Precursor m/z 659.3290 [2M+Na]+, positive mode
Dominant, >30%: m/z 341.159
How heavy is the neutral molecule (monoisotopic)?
318.1692
Which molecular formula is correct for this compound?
C16H22N4O3
Determine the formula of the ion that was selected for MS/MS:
C32H44N8NaO6+
Determine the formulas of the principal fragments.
341.159 C16H22N4NaO3+
Which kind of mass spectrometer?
Bruker timsTOF Pro 2
CE:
20/40/60 eV combined
Collision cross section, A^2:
269.6
